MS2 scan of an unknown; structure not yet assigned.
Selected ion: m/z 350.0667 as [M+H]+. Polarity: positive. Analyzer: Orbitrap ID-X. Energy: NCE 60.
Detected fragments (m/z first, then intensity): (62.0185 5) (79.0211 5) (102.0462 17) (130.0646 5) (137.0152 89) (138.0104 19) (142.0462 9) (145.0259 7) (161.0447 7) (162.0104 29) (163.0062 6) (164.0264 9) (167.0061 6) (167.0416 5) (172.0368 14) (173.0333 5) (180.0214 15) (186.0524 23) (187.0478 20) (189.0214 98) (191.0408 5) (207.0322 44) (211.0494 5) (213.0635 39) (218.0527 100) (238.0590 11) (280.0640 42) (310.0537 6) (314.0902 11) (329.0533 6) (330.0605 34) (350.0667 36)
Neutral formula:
C17H11ClF3N3
Structure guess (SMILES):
FC(F)(F)c1ccc(Nc2nccc(-c3cccc(Cl)c3)n2)cc1
